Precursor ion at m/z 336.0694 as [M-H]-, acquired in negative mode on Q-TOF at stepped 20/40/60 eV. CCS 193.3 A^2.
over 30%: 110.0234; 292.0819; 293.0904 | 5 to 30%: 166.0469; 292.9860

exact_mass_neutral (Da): 337.0762
Empirical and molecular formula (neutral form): C16H13F2NO5
Formula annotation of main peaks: 292.0819 C15H12F2NO3-, 166.0469 C9H6F2N-, 110.0234 C5H4NO2-
Identify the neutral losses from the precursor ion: CO2 (carbon dioxide) to 292.0819
Canonical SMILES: O=C(O)c1coc(C(=O)NC2CCOC2c2ccc(F)c(F)c2)c1
